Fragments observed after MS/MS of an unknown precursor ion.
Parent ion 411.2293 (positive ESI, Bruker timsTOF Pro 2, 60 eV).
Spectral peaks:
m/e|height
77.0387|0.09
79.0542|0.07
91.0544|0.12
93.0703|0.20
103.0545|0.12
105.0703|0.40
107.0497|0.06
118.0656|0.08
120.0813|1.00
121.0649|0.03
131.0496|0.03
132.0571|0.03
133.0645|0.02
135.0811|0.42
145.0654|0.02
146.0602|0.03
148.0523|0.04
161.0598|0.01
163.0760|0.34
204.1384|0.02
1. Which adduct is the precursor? [M+H]+
2. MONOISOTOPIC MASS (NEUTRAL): 410.2206
3. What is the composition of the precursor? C24H31N2O4+
4. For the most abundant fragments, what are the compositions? 163.0760 C10H11O2+, 135.0811 C9H11O+, 120.0813 C8H10N+, 105.0703 C8H9+, 103.0545 C8H7+, 93.0703 C7H9+, 91.0544 C7H7+, 77.0387 C6H5+
5. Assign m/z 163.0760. C10H11O2+
6. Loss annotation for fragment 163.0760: C14H20N2O2
7. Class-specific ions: 91.0544 = benzyl/tropylium, 77.0387 = phenyl
8. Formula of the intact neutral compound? C24H30N2O4
9. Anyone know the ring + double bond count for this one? 11
10. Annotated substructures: amide, alcohol, methoxy, tertiary amine, benzene ring, piperidine
11. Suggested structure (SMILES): COc1ccc2c(c1)CC(C(=O)NCc1ccccc1CN1CCC(O)CC1)CO2
